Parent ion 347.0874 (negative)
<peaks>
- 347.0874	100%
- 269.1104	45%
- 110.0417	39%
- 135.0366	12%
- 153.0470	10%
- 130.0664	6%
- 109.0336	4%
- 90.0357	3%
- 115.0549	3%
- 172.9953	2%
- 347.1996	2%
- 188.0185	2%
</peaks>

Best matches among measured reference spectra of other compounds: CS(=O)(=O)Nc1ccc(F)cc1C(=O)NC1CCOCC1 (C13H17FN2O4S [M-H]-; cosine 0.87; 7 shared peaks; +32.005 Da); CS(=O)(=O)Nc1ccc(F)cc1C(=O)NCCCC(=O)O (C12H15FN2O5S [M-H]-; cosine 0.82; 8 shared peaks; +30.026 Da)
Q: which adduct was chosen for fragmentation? [M-H]-
Neutral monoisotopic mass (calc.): 348.0944
Composition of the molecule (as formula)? C17H17FN2O3S
What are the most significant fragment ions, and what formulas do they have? 269.1104 C16H14FN2O-, 153.0470 C7H6FN2O-, 135.0366 C7H4FN2-, 130.0664 C9H8N-, 110.0417 C6H5FN-
rdbe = 10
Does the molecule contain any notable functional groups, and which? amide; aniline nitrogen; sulfonamide; benzene ring; aryl fluoride
Can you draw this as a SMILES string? c1ccc2c(c1)C(NC(=O)c1cc(F)ccc1NS(C)(=O)=O)CC2
Which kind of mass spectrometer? Bruker timsTOF Pro 2
Which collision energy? 20/40/60 eV combined
CCS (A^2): 178.0
